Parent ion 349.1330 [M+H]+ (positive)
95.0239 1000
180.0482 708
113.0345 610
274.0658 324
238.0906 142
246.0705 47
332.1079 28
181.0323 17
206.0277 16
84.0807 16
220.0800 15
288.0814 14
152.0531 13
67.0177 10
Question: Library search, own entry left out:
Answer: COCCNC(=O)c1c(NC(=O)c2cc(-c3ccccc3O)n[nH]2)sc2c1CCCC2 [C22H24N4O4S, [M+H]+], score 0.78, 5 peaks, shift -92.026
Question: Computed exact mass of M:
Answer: 348.1256
Question: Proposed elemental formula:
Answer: C16H20N4O3S
Question: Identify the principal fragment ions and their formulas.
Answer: 274.0658 C13H12N3O2S+; 180.0482 C9H10NOS+; 95.0239 C4H3N2O+
Question: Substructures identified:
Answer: amide, thiophene, pyrazole
Question: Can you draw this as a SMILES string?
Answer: N(C(=O)c1ccn[nH]1)c1sc2c(c1C(N)=O)CC(C)(C)OC2(C)C
Question: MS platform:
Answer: Orbitrap ID-X
Question: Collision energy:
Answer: NCE 60
